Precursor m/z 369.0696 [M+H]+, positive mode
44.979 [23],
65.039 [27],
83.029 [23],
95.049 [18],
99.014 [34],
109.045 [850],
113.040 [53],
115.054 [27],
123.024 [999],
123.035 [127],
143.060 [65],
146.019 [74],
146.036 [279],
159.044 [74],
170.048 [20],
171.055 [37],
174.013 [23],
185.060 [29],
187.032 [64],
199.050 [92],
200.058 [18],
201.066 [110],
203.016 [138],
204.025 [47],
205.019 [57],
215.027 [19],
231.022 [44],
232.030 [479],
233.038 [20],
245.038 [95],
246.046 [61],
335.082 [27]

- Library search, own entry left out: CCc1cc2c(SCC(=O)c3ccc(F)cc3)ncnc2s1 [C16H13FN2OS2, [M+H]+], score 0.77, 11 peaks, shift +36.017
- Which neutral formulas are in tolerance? C19H13FN2O3S (-2.1 ppm), C10H22ClO10P (-4.3 ppm), C11H20ClF3N2O2S2 (+4.5 ppm); 89 CHNOPSFCl formulas within 5 ppm
- MolecularFormula: C19H13FN2O3S
- Top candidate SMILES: n1nc(-c2ccc3c(c2)OCO3)ccc1SCC(=O)c1ccc(F)cc1
- Instrument: Orbitrap ID-X
- Collision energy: NCE 60
